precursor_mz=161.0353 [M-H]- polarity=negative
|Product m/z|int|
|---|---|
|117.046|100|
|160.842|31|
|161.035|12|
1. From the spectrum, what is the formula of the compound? C8H6N2O2
2. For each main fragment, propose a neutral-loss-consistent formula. 117.046 C7H5N2-
3. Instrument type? Orbitrap ID-X
4. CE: NCE 20
